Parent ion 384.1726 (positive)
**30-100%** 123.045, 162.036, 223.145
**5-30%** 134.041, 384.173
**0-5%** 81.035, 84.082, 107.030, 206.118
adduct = [M+H]+
candidate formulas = C21H22FN3O3 (+2.1 ppm), C19H19F2N7 (-4.4 ppm), C11H26FN9OS2 (-8.5 ppm); 81 CHNOPSFCl formulas within 10 ppm
formula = C21H22FN3O3
fragments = 162.036 C9H5FNO+, 134.041 C8H5FN+, 84.082 C5H10N+
diagnostic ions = 84.082 = tetrahydropyridinium (piperidine type)
rdbe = 12
smiles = Cc1cc(C(=O)NC2CCN(C(=O)c3c[nH]c4cc(F)ccc34)CC2)c(C)o1
instrument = Bruker timsTOF Pro 2
collision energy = stepped 20/40/60 eV
ccs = 196.6
